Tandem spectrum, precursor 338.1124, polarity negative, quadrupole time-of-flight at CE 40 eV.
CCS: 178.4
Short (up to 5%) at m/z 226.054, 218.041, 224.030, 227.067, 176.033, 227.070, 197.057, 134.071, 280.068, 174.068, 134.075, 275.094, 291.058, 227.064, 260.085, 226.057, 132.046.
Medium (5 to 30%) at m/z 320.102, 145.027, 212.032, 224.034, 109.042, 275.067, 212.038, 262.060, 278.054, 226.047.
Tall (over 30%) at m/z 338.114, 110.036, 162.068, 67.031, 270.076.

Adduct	[M-H]-
Neutral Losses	H2O (water) to 320.102
Formula	C16H16F3N3O2
Name	N-{4-[3-(trifluoromethyl)phenyl]oxan-4-yl}-1H-pyrazole-3-carboxamide
Smiles	O=C(NC1(c2cccc(C(F)(F)F)c2)CCOCC1)c1cc[nH]n1
